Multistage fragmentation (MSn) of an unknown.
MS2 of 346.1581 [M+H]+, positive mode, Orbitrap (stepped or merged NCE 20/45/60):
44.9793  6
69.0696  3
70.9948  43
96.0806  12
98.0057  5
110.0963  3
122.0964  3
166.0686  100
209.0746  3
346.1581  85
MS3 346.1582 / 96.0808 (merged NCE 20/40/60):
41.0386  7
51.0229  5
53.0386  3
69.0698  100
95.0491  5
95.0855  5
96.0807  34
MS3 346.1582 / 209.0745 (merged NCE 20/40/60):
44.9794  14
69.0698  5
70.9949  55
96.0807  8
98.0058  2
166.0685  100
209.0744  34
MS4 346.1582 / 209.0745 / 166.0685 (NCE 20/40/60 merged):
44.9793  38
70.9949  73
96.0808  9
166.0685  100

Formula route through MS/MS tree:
C18H24N3O2S+, minus C12H14N2O2S gives C6H10N+
C18H24N3O2S+, minus C8H11NO gives C10H13N2OS+, minus CHNO gives C9H12NS+
Molecular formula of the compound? C18H23N3O2S. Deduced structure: O=C1NC(C2CC2)(C2CC2)C(=O)N1Cc1csc(C2CCCC2)n1.
